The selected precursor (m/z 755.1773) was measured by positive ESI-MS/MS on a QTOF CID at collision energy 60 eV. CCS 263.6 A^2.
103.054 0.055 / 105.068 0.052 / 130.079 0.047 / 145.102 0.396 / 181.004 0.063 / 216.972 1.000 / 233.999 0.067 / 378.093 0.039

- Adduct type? [2M+H]+
- Write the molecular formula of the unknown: C19H20ClNO3S
- Can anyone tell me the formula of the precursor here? C38H41Cl2N2O6S2+
- Fragment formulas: 378.093 C19H21ClNO3S+; 233.999 C8H9ClNO3S+; 216.972 C8H6ClO3S+; 145.102 C11H13+; 130.079 C10H10+; 105.068 C8H9+; 103.054 C8H7+
- What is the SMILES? CS(=O)(=O)c1ccc(Cl)c(C(=O)NCC(c2ccccc2)C2CC2)c1
